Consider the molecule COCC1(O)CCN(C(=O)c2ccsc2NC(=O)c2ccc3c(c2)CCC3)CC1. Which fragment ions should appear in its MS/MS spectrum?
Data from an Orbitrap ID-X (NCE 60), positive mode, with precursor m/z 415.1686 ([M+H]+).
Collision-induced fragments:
strong (>30%): 96.0805 145.0645
medium (5-30%): 128.1067 135.0801
weak (<5%): 115.0540
